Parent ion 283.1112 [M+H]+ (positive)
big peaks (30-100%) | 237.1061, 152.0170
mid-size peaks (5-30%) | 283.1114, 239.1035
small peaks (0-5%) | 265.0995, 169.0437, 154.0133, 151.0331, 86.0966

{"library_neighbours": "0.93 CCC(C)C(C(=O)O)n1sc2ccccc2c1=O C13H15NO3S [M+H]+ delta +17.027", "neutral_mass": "282.1038", "formula": "C13H18N2O3S", "fragments": "237.1061 C12H17N2OS+, 152.0170 C7H6NOS+, 86.0966 C5H12N+", "rdbe": "6", "smiles": "CCCC(C)(NC(=O)c1csc(C2CC2)n1)C(=O)O", "instrument": "Bruker timsTOF Pro 2", "collision_energy": "20 eV", "ccs": "167.3"}
